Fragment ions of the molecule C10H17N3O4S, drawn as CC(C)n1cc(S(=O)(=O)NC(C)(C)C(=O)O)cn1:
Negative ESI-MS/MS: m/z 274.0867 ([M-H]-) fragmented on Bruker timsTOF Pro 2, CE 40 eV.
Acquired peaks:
strong (>30%): 109.078 [C6H9N2-]
medium (5-30%): 77.966 [NO2S-] 173.039 [C6H9N2O2S-] 188.049 [C6H10N3O2S-]
weak (<5%): 67.030 [C3H3N2-] 117.984
Ion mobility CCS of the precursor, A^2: 158.5
